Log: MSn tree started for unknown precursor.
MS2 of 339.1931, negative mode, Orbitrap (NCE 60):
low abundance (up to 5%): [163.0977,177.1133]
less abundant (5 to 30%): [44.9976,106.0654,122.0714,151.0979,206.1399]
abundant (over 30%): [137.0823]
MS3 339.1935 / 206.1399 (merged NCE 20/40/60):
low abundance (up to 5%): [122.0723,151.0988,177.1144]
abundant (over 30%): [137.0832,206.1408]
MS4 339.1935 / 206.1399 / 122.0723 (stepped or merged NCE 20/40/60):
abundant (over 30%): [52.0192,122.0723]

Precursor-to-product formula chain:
C18H23N6O-, minus C8H7NO gives C10H16N5-, minus C4H8N2 gives C6H8N3-
Adduct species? [M-H]-. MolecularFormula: C18H24N6O. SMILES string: Cc1cccc(NC(=O)N2CCN(c3cnnc(N(C)C)c3)CC2)c1.
